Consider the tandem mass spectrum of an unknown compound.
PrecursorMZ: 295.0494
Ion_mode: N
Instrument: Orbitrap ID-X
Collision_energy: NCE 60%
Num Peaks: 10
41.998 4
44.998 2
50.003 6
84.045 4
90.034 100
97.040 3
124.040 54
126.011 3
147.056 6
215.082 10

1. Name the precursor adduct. [M-H]-
2. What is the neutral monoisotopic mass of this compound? 296.0564
3. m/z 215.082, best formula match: C12H11N2O2-
4. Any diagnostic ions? 41.998 = cyanate
5. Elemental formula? C13H13ClN2O4
6. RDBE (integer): 8
7. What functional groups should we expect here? carboxylic acid; amide; benzene ring; aryl chloride
8. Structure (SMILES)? C(=O)(NCC(=O)Nc1ccc(Cl)c(C(=O)O)c1)C1CC1
